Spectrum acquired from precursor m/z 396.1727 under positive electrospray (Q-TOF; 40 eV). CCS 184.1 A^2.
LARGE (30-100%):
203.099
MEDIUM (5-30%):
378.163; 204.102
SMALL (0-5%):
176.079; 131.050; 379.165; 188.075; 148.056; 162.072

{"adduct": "[M+H]+", "neutral_mass": "395.1645", "precursor_ion": "C22H23FN3O3+", "formula": "C22H22FN3O3", "rdbe": "13", "groups": "carboxylic acid, amide, benzene ring, pyrazole, aryl fluoride", "smiles": "C(Cc1ccc(C(=O)O)cc1)C(=O)NC(C)c1ccc(-n2cc(C)cn2)c(F)c1"}
